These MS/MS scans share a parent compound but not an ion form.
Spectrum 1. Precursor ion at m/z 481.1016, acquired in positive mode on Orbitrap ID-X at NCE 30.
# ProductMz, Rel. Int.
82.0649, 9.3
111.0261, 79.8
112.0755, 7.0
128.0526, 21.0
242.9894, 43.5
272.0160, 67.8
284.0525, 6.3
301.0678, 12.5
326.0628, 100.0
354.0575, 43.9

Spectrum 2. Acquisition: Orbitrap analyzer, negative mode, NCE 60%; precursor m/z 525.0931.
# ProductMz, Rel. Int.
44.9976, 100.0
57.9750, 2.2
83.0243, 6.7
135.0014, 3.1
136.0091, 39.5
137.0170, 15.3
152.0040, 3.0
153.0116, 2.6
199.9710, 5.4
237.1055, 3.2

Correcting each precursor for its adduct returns 480.0943 from 481.1016 as [M+H]+, 480.0949 from 525.0931 as [M+HCOO]-.
Determine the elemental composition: C20H24N4O4S3. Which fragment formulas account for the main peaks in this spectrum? from the [M+HCOO]- precursor, 237.1055 C12H17N2OS-, 137.0170 C6H5N2S-, 136.0091 C6H4N2S-, 135.0014 C6H3N2S-, 83.0243 C3H3N2O-. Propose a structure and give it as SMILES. Cc1nc(-c2cc(S(=O)(=O)N3CCC(C(=O)NCCc4cccs4)CC3)c(C)s2)no1.
